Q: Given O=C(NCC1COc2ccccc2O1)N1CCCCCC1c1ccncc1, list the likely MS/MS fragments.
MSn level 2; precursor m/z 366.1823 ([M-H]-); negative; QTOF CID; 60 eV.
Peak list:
<mzs>78.0352 108.0229 109.0304</mzs>
<intensities>56 49 100</intensities>
CCS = 194.9
